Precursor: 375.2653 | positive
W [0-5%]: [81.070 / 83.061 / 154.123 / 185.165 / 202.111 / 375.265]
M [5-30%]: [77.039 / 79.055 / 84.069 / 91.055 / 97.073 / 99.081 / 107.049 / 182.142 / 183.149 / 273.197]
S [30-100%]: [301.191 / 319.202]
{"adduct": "[M+H]+", "formula": "C22H34N2O3", "diagnostic_ions": "91.055 = benzyl/tropylium; 77.039 = phenyl", "smiles": "CC(C)(C)OC(C(=O)N1CCN(CC2CCOCC2)CC1)c1ccccc1", "instrument": "Bruker timsTOF Pro 2", "collision_energy": "stepped 20/40/60 eV", "ccs": "197.0"}
